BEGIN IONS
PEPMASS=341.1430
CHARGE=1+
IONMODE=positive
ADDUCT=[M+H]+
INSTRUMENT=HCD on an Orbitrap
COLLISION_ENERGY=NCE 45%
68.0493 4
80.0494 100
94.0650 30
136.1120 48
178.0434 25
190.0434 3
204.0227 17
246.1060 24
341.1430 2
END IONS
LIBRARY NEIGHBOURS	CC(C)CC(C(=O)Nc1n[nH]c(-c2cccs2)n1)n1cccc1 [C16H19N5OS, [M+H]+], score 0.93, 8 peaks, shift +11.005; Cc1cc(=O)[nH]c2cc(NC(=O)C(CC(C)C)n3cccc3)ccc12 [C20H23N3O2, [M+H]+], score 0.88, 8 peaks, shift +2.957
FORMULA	C18H20N4OS
FRAGMENTS	246.1060 C13H16N3S+, 204.0227 C9H6N3OS+, 190.0434 C9H8N3S+, 178.0434 C8H8N3S+, 136.1120 C9H14N+, 94.0650 C6H8N+, 80.0494 C5H6N+, 68.0493 C4H6N+
GROUPS	amide; pyridine; thiazole
SMILES	CC(C)CC(C(=O)Nc1nc(-c2cccnc2)cs1)n1cccc1
